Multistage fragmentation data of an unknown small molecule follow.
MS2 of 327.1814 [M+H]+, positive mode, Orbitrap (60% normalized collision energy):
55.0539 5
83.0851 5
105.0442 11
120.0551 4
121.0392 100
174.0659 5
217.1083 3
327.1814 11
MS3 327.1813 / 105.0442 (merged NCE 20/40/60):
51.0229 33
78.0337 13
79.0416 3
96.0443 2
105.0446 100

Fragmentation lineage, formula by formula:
C18H23N4O2+, minus C12H18N2O2 gives C6H5N2+
Deduce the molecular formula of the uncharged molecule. C18H22N4O2. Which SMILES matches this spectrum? O=C(CC1CCCC1)N1CCC(c2nc(-c3ccncc3)no2)C1. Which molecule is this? 2-CYCLOPENTYL-1-{3-[3-(PYRIDIN-4-YL)-1,2,4-OXADIAZOL-5-YL]PYRROLIDIN-1-YL}ETHAN-1-ONE.
